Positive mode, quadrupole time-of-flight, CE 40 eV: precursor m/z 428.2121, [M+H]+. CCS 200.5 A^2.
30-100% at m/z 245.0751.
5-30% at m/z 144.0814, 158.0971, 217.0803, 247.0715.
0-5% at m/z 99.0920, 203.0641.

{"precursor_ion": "C22H30N5O2S+", "formula": "C22H29N5O2S", "groups": "amide, tertiary amine, thioether, benzene ring, piperazine, imidazole", "name": "N-cyclopropyl-2-[4-(2-{[1-(2,5-dimethylphenyl)-1H-imidazol-2-yl]sulfanyl}acetyl)piperazin-1-yl]acetamide", "smiles": "Cc1ccc(C)c(-n2ccnc2SCC(=O)N2CCN(CC(=O)NC3CC3)CC2)c1"}
